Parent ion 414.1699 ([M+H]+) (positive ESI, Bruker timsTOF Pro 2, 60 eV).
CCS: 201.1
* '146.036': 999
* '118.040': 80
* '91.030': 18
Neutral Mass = 413.1619
Formula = C21H24ClN5O2
Groups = amide; tertiary amine; benzene ring; morpholine; pyrazole; pyrimidine; aryl chloride
Smiles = CC1(C)CN(C(CNC(=O)c2cnn3cccnc23)c2ccc(Cl)cc2)CCO1
